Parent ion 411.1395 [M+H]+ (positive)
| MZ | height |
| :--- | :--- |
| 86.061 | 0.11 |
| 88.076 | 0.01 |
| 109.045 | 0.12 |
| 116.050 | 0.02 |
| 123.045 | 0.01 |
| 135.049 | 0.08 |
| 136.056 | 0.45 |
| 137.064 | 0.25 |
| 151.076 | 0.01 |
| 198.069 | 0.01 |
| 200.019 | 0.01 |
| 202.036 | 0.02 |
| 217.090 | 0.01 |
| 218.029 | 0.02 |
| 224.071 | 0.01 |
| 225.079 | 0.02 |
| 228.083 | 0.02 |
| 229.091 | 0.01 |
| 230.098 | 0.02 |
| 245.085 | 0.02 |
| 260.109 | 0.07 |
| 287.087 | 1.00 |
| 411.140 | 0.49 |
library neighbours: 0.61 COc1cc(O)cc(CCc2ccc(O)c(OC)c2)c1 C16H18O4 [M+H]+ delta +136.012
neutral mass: 410.1312
formula: C19H23FN2O5S
diagnostic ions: 109.045 = fluorobenzyl
smiles: COc1ccc(OCCNc2ccc(F)c(S(=O)(=O)N3CCOCC3)c2)cc1
name: 4-fluoro-N-[2-(4-methoxyphenoxy)ethyl]-3-(morpholine-4-sulfonyl)aniline
instrument: Bruker timsTOF Pro 2
collision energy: 20/40/60 eV combined
ccs: 199.5
